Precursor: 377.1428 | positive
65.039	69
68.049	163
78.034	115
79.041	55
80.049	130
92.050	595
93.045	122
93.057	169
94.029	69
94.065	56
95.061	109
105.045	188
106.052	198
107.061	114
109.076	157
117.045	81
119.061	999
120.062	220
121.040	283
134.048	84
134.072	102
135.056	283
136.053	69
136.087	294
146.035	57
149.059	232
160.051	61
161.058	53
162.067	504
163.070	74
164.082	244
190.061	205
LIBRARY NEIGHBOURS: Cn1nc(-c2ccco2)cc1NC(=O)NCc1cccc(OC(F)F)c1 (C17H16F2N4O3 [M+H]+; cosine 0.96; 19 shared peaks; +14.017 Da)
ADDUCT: [M+H]+
CANDIDATE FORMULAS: C18H18F2N4O3 (+2.2 ppm), C12H28N2O7S2 (+4.6 ppm), C18H24N4OS2 (-9.7 ppm); 118 CHNOPSFCl formulas within 10 ppm
FORMULA: C18H18F2N4O3
FRAGMENTS: 190.061 C9H8N3O2+; 164.082 C8H10N3O+; 149.059 C9H9O2+; 136.087 C7H10N3+; 92.050 C6H6N+
SMILES: Cn1nc(-c2ccco2)cc1NC(=O)NCc1cccc(OCC(F)F)c1
NAME: 1-{[3-(2,2-difluoroethoxy)phenyl]methyl}-3-[3-(furan-2-yl)-1-methyl-1H-pyrazol-5-yl]urea
INSTRUMENT: Bruker timsTOF Pro 2
COLLISION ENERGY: 60 eV
CCS: 186.8
